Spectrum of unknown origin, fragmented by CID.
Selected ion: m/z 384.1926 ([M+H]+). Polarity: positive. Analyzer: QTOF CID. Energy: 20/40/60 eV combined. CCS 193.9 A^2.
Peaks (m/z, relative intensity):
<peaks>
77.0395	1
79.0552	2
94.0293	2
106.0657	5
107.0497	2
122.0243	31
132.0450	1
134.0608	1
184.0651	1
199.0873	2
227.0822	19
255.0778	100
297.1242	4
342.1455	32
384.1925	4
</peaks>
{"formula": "C21H25N3O4", "smiles": "Cc1ccc(NC(=O)c2ccc(OC(C)C)nc2)cc1C(=O)N1CCOCC1"}
